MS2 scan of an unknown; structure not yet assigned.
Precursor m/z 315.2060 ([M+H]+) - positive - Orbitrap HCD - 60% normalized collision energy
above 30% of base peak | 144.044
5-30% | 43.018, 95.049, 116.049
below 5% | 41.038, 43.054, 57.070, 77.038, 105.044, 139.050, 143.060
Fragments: 144.044 C9H6NO+; 116.049 C8H6N+; 43.018 C2H3O+
Formula: C19H26N2O2
Groups: amide; benzene ring
Smiles: Cc1onc(-c2ccccc2)c1C(=O)NCC(CC)CCCC
